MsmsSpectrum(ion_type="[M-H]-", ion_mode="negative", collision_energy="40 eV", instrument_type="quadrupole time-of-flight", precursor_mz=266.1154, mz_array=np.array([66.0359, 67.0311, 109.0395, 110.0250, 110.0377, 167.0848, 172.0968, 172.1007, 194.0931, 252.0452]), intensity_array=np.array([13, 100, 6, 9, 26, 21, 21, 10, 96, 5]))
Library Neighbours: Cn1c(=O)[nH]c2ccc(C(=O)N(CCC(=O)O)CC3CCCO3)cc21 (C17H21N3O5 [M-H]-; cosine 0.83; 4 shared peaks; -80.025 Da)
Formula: C12H17N3O4
Rdbe: 6
Groups: carboxylic acid, amide, pyrazole
Smiles: O=C(O)CCN(CC1CCCO1)C(=O)c1cn[nH]c1
Name: 3-{N-[(oxolan-2-yl)methyl]-1-(1H-pyrazol-4-yl)formamido}propanoic acid
